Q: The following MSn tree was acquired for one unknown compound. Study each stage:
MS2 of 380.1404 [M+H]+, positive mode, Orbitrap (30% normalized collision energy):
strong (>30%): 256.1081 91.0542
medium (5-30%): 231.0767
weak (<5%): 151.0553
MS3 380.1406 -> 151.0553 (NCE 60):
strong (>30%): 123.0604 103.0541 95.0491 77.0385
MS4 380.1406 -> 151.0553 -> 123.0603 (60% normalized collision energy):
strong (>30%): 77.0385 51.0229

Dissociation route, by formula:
C21H19FN3O3+ -(C12H11N3O2)-> C9H8FO+ -(CO)-> C8H8F+
1. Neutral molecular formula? C21H18FN3O3
2. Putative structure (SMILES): O=C(c1cnc(OCc2ccccc2)cn1)N1CCOc2cccc(F)c2C1
